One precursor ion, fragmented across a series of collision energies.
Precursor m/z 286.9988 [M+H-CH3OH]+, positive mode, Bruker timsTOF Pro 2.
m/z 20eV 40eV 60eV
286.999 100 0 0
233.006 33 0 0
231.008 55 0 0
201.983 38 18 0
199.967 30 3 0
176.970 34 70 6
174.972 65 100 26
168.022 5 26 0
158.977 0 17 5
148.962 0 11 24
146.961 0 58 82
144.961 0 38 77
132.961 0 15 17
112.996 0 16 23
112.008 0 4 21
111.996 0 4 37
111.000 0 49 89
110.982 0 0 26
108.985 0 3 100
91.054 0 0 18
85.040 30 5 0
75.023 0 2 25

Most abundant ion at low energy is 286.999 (C11H9Cl2N2O3+); at high energy it is 108.985 (C6H2Cl+).
- Identify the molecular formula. C12H12Cl2N2O4
- Connectivity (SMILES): COCc1nn(CCOc2cc(Cl)cc(Cl)c2)c(=O)o1
